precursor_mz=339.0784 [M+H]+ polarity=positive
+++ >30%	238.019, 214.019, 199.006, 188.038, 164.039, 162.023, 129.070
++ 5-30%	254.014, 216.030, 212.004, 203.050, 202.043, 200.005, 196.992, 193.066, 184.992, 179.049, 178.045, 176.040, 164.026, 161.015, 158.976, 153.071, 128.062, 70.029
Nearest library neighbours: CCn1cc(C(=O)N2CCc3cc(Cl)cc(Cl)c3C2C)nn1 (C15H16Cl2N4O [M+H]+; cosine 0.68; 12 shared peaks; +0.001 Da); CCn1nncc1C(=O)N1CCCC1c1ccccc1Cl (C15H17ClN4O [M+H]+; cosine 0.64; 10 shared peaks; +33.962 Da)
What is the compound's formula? C15H16Cl2N4O
Formula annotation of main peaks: 214.019 C10H10Cl2N+, 196.992 C10H7Cl2+, 164.039 C10H9Cl+, 162.023 C10H7Cl+, 129.070 C10H9+
Which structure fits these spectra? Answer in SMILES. N1(C(=O)c2cnnn2CC)CCc2cc(Cl)c(Cl)cc2C1C
Which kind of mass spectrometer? Bruker timsTOF Pro 2
Energy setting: 40 eV
CCS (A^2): 181.8
